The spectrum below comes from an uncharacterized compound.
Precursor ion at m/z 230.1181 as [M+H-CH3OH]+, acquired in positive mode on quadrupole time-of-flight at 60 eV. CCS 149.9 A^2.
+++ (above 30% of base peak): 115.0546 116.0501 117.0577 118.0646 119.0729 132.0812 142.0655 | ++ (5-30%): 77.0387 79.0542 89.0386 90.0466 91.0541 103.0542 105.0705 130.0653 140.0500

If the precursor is [M+H-CH3OH]+, then M = 230.1181 + 31.0189 = 261.1370 Da.
Only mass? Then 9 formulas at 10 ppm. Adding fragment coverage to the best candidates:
C15H19NO3 +2.1 ppm, 100%
C12H20FNO4 -2.3 ppm, 24%
C10H20ClN5O +5.4 ppm, 24%
C9H20N5O2P +6.0 ppm, 94%
C8H16FN7O2 +8.0 ppm, 100%
Parsimony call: C15H19NO3 (+2.1 ppm, RDBE 7) beats C8H16FN7O2, which covers the fragments equally but needs more heteroatom kinds.
Given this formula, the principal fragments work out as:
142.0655 C10H8N+, loss of C4H8O2
132.0812 C9H10N+, loss of C5H6O2
119.0729 C8H9N+, loss of C6H7O2
117.0577 C8H7N+, loss of C6H9O2
116.0501 C8H6N+, loss of C6H10O2
115.0546 C9H7+, loss of C5H9NO2
105.0705 C8H9+, loss of C6H7NO2
Substructures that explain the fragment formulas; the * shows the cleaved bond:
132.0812 *N1CCc2cc(C)ccc21
119.0729 *c1ccc2c(c1)CCN2*
117.0577 *c1ccc2c(c1)CCN2*
116.0501 *c1ccc2c(c1)CCN2*
The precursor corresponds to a C15H19NO3 species with structure c1cc(C)cc2c1N(C(=O)CCCC(=O)OC)CC2.
